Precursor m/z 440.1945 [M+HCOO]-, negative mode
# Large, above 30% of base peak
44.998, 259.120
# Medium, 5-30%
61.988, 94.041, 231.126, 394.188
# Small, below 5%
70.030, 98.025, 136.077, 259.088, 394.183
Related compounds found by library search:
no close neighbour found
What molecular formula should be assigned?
C21H25N5O3
Q: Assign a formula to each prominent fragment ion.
394.188 C21H24N5O3-, 259.120 C13H15N4O2-, 231.126 C12H15N4O-, 94.041 C4H4N3-, 70.030 C3H4NO-
In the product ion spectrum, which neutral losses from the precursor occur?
CH2O2 (formic acid from the adduct) to 394.188
In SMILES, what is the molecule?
COc1ccccc1N1CC(C(=O)NC2CCCN(c3ncccn3)C2)CC1=O
MS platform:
Orbitrap ID-X
Energy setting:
NCE 15/20/60 merged
